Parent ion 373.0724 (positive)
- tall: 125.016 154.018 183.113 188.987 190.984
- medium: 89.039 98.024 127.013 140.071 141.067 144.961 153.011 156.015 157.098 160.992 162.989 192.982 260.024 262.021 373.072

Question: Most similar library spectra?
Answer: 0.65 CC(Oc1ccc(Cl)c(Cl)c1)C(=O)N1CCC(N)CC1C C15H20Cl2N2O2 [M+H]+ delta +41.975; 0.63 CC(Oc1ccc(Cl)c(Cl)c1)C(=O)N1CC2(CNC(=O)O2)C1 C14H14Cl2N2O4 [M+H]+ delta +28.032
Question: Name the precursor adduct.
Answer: [M+H]+
Question: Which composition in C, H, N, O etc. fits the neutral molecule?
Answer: C16H18Cl2N2O4
Question: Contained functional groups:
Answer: amide, imide, benzene ring, aryl chloride
Question: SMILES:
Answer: CC(Oc1ccc(Cl)cc1Cl)C(=O)NC1CC(=O)N(C(C)C)C1=O
Question: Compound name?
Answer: 2-(2,4-dichlorophenoxy)-N-[2,5-dioxo-1-(propan-2-yl)pyrrolidin-3-yl]propanamide
Question: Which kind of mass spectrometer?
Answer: Bruker timsTOF Pro 2
Question: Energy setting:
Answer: stepped 20/40/60 eV
Question: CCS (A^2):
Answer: 185.1
